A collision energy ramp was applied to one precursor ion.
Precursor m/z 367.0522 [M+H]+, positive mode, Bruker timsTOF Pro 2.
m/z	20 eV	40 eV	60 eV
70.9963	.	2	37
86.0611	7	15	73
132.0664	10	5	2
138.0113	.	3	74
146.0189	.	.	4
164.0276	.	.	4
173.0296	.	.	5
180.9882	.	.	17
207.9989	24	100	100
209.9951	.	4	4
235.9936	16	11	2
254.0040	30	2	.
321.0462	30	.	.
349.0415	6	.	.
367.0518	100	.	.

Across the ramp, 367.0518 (C16H16ClN2O4S+) is the base peak at the low end and 207.9989 (C10H7ClNS+) at the high end.
FORMULA: C16H15ClN2O4S
SMILES: O=C(O)C1COCCN1C(=O)Cc1csc(-c2ccc(Cl)cc2)n1
